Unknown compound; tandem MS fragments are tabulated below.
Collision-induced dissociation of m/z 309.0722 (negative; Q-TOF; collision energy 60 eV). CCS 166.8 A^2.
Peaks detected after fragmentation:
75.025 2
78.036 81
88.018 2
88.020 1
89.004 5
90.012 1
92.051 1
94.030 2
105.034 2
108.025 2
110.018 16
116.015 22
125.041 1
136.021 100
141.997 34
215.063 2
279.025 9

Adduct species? [M-H]-. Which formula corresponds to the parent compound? C14H15FN2O3S. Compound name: N-[1-(3-fluoro-4-methoxyphenyl)ethyl]pyridine-3-sulfonamide. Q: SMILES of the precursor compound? COc1ccc(C(C)NS(=O)(=O)c2cccnc2)cc1F.
